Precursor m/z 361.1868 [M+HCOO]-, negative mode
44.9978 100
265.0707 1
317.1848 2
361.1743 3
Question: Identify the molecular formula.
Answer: C16H28O6
Question: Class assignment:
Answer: Prenol lipids / Terpene glycosides
Question: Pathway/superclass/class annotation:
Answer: Terpenoids / Monoterpenoids / Acyclic monoterpenoids
Question: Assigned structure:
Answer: CC(C)=CCCC(C)=CCOC1OC(CO)C(O)C(O)C1O
Question: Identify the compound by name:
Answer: Geranyl beta-D-glucopyranoside
Question: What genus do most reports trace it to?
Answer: Zingiber
Question: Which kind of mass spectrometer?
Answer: Orbitrap ID-X
Question: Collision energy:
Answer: NCE 20
